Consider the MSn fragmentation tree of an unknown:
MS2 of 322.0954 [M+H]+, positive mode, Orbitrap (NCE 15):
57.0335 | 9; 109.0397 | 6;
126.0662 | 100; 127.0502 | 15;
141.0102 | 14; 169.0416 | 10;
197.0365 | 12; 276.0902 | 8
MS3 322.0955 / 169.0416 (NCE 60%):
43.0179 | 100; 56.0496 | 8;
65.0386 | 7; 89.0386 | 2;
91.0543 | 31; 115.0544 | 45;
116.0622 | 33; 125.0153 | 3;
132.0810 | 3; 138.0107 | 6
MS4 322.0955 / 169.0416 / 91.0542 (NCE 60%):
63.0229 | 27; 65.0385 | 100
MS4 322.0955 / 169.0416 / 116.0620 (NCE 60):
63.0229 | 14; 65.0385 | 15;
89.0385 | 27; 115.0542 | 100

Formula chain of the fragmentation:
C15H17ClN3O3+, minus C6H7N3O2 gives C9H10ClO+, minus ClH2O gives C9H8+
Assigned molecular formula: C15H16ClN3O3
Molecular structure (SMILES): CCC(NC(=O)c1cc(C)[nH]n1)(C(=O)O)c1ccc(Cl)cc1
